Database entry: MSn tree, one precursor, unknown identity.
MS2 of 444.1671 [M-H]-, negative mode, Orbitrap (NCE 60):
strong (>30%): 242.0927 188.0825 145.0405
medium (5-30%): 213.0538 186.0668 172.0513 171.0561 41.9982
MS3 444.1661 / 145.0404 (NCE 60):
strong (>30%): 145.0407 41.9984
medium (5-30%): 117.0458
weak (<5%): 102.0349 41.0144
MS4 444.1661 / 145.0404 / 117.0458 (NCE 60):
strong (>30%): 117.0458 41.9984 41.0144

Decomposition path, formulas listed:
C24H22N5O4-, minus C16H17N3O3 gives C8H5N2O-, minus CO gives C7H5N2-
Elemental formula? C24H23N5O4
Natural-product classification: Alkaloids; Anthranilic acid alkaloids; Quinazoline alkaloids
Elucidated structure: CC1NC2N(C1=O)c1ccccc1C2(O)CC1C(=O)NC(C)c2nc3ccccc3c(=O)n21
Can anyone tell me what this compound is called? Fumiquinazoline a
